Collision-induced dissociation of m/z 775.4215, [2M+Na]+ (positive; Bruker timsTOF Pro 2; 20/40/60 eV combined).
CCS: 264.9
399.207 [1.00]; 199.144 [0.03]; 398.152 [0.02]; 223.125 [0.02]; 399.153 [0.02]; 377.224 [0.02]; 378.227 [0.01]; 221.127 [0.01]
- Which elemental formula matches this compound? C21H29FN2O3
- Compound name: 1-butanoyl-N-[4-(4-fluorophenyl)oxan-4-yl]piperidine-3-carboxamide
- Structure, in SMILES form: CCCC(=O)N1CCCC(C(=O)NC2(c3ccc(F)cc3)CCOCC2)C1
